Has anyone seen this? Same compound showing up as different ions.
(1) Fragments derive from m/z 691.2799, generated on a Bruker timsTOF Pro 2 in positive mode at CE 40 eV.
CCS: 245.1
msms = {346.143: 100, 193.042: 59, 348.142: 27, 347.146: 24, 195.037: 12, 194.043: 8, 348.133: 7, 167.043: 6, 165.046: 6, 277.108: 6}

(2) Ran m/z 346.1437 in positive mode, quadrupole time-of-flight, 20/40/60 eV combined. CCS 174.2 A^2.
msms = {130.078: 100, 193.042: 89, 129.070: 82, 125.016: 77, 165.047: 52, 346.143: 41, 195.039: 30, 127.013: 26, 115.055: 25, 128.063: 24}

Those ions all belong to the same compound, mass 345.1363 from 691.2799 as [2M+H]+, 345.1364 from 346.1437 as [M+H]+.
Q: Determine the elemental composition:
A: C17H20ClN5O
Q: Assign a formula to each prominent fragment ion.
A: from the [2M+H]+ precursor, 346.143 C17H21ClN5O+; 277.108 C16H13N4O+; 193.042 C11H10ClO+; 165.046 C10H10Cl+
Q: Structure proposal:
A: n1ccn(C2CN(C(=O)C3(Cc4ccccc4Cl)CC3)CC2N)n1
